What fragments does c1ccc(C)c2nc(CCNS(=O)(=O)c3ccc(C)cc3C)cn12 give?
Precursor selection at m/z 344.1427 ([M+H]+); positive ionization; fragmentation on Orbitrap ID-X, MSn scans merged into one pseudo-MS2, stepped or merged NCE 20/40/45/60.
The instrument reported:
# 30-100%
145.076; 146.084; 159.092; 344.142
# 5-30%
65.039; 92.049; 93.057; 105.070; 110.060; 119.060; 131.060; 147.092
# 0-5%
66.046; 91.054; 118.065; 143.060; 157.076; 158.084; 172.087; 173.095
